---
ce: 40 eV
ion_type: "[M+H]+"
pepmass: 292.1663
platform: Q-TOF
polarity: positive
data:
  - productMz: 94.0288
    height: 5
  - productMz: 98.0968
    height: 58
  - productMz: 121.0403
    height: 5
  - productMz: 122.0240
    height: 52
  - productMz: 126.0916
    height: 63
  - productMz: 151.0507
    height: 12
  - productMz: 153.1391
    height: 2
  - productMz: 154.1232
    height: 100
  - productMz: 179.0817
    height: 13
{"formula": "C15H21N3O3", "smiles": "O=C(NCCCN1CCCCCC1=O)c1cccnc1O"}
